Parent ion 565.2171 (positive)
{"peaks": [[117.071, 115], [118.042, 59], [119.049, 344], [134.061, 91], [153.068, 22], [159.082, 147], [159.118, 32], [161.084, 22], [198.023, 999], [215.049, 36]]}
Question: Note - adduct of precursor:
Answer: [2M+H]+
Question: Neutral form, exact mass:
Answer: 282.1038
Question: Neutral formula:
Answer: C13H18N2O3S
Question: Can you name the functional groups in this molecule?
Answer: amide, sulfonamide, benzene ring
Question: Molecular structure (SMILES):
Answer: C=CCC(C)NC(=O)c1cccc(CS(N)(=O)=O)c1
Question: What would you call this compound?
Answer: N-(pent-4-en-2-yl)-3-(sulfamoylmethyl)benzamide
Question: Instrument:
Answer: Bruker timsTOF Pro 2
Question: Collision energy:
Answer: 60 eV
Question: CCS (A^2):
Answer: 225.9
